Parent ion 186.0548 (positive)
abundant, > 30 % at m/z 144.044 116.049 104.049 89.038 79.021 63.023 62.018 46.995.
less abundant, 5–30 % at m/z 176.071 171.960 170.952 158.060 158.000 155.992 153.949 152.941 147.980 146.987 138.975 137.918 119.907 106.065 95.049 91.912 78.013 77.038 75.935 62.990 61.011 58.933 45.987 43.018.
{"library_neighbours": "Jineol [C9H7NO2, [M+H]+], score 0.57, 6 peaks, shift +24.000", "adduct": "[M+H-H2O]+", "formula": "C11H9NO3", "groups": "carboxylic acid; benzene ring", "smiles": "Cc1oc(-c2ccccc2)nc1C(=O)O", "instrument": "Orbitrap ID-X, MSn scans merged into one pseudo-MS2", "collision_energy": "stepped or merged NCE 15/20/40/60"}
